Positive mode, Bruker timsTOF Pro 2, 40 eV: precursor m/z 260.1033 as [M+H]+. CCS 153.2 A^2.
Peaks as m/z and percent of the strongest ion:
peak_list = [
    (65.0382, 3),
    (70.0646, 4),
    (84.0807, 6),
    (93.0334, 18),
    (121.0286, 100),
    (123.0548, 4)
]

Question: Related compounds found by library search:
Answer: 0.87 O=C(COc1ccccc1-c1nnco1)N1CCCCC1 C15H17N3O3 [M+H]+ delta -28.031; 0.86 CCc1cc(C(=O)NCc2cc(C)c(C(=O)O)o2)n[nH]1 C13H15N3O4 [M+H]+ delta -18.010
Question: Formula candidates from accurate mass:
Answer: C13H13N3O3 (+1.3 ppm), C12H18ClNO3 (-5.8 ppm), C13H16ClF2N (+8.1 ppm); 21 CHNOPSFCl formulas within 10 ppm
Question: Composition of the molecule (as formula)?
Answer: C13H13N3O3
Question: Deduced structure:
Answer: C1CCC1(NC(=O)c1ccccc1O)c1ncon1
